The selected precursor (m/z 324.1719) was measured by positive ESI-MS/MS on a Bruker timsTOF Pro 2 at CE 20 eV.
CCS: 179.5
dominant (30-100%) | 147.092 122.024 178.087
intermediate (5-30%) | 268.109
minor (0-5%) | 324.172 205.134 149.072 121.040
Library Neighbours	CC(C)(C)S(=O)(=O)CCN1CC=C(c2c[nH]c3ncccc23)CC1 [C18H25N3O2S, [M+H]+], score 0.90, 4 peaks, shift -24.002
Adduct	[M+H]+
Neutral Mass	323.1634
Formula	C19H21N3O2
Fragments	268.109 C15H14N3O2+; 205.134 C12H17N2O+; 178.087 C10H12NO2+; 147.092 C9H11N2+; 122.024 C6H4NO2+
Smiles	C(#C)c1ccnc(N(CC)C(=O)c2cccnc2OCC(C)C)c1
